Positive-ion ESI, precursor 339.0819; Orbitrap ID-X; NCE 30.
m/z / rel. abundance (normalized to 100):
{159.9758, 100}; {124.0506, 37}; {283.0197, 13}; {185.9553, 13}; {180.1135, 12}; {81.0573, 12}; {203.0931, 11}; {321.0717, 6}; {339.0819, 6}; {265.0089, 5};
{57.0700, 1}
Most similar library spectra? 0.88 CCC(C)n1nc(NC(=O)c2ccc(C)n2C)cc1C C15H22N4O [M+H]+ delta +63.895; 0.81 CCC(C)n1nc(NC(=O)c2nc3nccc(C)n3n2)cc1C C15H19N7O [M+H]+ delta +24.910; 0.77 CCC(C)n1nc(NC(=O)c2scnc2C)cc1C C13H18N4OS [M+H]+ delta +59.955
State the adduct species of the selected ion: [M+H]+
Q: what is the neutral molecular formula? C14H19BrN4O
What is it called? 4-bromo-N-[1-(butan-2-yl)-5-methyl-1H-pyrazol-3-yl]-1-methyl-1H-pyrrole-2-carboxamide
Enter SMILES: CCC(C)n1nc(NC(=O)c2cc(Br)cn2C)cc1C
